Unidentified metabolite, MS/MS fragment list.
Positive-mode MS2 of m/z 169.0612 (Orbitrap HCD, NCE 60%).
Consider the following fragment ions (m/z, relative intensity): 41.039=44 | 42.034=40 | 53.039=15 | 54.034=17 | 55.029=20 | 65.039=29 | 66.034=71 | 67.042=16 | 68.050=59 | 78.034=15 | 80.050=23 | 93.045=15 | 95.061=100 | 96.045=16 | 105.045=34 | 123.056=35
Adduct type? [M+H]+. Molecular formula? C7H8N2O3. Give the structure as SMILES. n1(CC(=O)O)nc(C)ccc1=O.
